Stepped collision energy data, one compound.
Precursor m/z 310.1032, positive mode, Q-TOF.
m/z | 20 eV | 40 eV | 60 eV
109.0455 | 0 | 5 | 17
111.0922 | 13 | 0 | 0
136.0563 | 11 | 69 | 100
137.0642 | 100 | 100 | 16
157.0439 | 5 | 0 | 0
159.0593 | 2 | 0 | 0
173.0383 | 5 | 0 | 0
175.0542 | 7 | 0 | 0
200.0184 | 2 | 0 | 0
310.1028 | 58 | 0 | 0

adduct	[M+H]+
fragments	136.0563 C8H7FN+; 111.0922 C6H11N2+; 109.0455 C7H6F+
formula	C14H16FN3O2S
smiles	c1(F)cccc2c1CCN2S(=O)(=O)c1cn(C(C)C)cn1
